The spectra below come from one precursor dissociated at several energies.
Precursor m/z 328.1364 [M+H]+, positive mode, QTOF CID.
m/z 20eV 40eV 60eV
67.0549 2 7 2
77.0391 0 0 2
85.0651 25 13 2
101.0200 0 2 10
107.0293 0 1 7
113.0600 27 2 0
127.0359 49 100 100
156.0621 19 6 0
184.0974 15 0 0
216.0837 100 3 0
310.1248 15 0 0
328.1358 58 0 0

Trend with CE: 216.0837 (C10H12F2NO2+) dominant early, 127.0359 (C7H5F2+) dominant late.
{"fragments": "310.1248 C16H18F2NO3+, 216.0837 C10H12F2NO2+, 156.0621 C8H8F2N+, 127.0359 C7H5F2+, 113.0600 C6H9O2+, 85.0651 C5H9O+", "formula": "C16H19F2NO4", "smiles": "O=C(O)CCN(Cc1ccc(F)c(F)c1)C(=O)C1CCCOC1"}
